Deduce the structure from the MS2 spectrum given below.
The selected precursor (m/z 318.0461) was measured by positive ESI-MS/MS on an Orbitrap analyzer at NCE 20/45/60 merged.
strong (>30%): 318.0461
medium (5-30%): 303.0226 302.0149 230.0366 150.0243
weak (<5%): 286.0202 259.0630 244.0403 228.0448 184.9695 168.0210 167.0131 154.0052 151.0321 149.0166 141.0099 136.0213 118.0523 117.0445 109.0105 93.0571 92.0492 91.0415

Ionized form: [M+H]+. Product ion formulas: 303.0226 C14H10ClN3OS+; 302.0149 C14H9ClN3OS+; 286.0202 C14H9ClN3S+. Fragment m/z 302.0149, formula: C14H9ClN3OS+. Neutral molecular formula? C15H12ClN3OS. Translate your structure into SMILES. COc1ccc(Cl)cc1-c1n[nH]c(=S)n1-c1ccccc1.
